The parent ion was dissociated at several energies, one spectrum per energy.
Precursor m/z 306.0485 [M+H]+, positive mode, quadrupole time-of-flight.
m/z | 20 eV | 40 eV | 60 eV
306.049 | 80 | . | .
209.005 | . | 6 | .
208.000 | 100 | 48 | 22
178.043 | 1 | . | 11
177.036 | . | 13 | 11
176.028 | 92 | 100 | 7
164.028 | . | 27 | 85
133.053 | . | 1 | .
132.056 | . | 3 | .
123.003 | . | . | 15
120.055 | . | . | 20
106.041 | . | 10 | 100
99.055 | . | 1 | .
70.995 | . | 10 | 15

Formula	C12H11N5OS2
Smiles	Cc1nnc(CSCc2csc(-c3ncccn3)n2)o1
